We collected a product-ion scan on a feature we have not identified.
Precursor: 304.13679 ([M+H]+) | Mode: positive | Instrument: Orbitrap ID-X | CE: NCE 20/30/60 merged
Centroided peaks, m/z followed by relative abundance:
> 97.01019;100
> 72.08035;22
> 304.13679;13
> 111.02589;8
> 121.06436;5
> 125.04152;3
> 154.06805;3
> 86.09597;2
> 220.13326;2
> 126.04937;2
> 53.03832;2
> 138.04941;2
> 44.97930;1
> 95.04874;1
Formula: C17H21NO2S
Groups: amide, benzene ring, thiophene
Smiles: CCCN(Cc1ccsc1)C(=O)C(C)Oc1ccccc1
